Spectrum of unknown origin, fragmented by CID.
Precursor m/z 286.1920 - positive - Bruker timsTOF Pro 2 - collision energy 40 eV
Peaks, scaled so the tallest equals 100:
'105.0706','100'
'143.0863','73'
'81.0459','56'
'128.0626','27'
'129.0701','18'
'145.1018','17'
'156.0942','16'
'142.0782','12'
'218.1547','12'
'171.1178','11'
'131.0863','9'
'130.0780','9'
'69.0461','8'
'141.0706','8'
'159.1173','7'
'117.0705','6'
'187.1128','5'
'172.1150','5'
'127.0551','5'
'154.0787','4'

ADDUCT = [M+H]+
FORMULA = C17H23N3O
SMILES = Cc1ccccc1C1(CNCc2ncc[nH]2)CCOCC1
